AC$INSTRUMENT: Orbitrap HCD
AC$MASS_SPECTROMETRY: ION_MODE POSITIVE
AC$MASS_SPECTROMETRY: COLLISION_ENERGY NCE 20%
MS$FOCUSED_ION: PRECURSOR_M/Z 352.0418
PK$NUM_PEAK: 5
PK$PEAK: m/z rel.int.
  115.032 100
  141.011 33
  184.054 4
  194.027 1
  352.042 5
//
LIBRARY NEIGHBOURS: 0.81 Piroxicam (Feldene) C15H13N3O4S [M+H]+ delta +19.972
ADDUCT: [M+H]+
NEUTRAL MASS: 351.0347
FORMULA: C14H13N3O4S2
FRAGMENTS: 184.054 C7H10N3OS+, 141.011 C5H5N2OS+, 115.032 C4H7N2S+
CLASS: Organoheterocyclic compounds / Benzothiazines
SMILES: Cc1cnc(NC(=O)C2=C(O)c3ccccc3S(=O)(=O)N2C)s1
NAME: meloxicam
